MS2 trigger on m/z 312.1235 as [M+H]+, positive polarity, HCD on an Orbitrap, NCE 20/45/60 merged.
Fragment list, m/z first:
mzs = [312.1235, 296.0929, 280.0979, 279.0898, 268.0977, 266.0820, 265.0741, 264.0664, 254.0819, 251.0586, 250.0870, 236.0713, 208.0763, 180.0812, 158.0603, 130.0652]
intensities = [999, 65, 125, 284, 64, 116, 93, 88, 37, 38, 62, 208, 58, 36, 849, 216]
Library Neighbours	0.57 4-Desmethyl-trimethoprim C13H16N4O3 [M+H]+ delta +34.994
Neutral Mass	311.1158
Candidate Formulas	C18H17NO4 (+1.5 ppm), C6H17F4N7OS (+3.5 ppm), C13H18ClN5O2 (+4.2 ppm), C16H22FNS2 (-5.0 ppm); 19 CHNOPSFCl formulas within 5 ppm
Formula	C18H17NO4
Fragments	296.0929 C17H14NO4+, 280.0979 C17H14NO3+, 279.0898 C17H13NO3+, 266.0820 C16H12NO3+, 265.0741 C16H11NO3+, 264.0664 C16H10NO3+, 236.0713 C15H10NO2+, 158.0603 C10H8NO+
Smiles	c1(OC)cc(OC)cc(OC)c1C=C1C(=O)Nc2ccccc21
